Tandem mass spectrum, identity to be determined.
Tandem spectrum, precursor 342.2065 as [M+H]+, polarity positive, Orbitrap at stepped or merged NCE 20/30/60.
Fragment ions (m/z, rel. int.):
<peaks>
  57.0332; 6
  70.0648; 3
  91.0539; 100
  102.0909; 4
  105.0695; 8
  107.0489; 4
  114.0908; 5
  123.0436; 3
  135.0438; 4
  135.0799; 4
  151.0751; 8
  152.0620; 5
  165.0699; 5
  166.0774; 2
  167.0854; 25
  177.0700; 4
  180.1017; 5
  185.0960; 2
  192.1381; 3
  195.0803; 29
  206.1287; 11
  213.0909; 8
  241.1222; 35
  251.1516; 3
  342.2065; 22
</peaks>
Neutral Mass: 341.1991
Fragments: 241.1222 C16H17O2+; 195.0803 C14H11O+; 91.0539 C7H7+
Formula: C21H27NO3
Smiles: CCOc1cccc(CNCC2CCCO2)c1OCc1ccccc1
Name: 1-[2-(benzyloxy)-3-ethoxyphenyl]-N-(tetrahydrofuran-2-ylmethyl)methanamine
